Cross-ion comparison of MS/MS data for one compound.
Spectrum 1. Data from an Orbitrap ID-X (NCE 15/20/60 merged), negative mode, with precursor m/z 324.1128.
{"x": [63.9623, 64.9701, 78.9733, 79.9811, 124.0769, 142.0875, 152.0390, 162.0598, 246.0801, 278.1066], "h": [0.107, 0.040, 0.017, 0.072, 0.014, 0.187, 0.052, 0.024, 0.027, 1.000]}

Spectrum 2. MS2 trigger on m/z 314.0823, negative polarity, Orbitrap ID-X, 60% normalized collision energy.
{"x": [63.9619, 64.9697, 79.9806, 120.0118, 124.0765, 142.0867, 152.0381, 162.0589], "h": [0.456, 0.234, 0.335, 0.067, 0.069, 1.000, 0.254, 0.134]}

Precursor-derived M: 279.1146 from 324.1128 as [M+HCOO]-; 279.1129 from 314.0823 as [M+Cl]-.
Which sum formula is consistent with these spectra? C11H21NO5S
For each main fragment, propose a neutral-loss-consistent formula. from the [M+HCOO]- precursor, 278.1066 C11H20NO5S-, 152.0390 C4H10NO3S-, 142.0875 C7H12NO2-, 79.9811 H2NO2S-, 63.9623 O2S-
Output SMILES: COCC(C)S(=O)(=O)NC1CCC(C(=O)O)CC1
